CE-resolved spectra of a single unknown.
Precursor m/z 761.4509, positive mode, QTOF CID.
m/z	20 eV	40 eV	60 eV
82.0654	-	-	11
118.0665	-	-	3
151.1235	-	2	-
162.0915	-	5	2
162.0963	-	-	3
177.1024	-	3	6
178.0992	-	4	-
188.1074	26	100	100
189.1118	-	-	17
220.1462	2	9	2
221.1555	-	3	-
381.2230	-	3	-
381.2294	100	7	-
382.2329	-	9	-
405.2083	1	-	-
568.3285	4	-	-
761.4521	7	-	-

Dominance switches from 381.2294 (C22H29N4O2+) to 188.1074 (C12H14NO+) across the collision energy range.
{"adduct": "[2M+H]+", "fragments": "381.2294 C22H29N4O2+, 188.1074 C12H14NO+, 82.0654 C5H8N+", "formula": "C22H28N4O2", "smiles": "CC(NC(=O)N1CCC(n2cccc2)CC1)c1ccc(N2CCCC2=O)cc1", "name": "N-{1-[4-(2-oxopyrrolidin-1-yl)phenyl]ethyl}-4-(1H-pyrrol-1-yl)piperidine-1-carboxamide"}
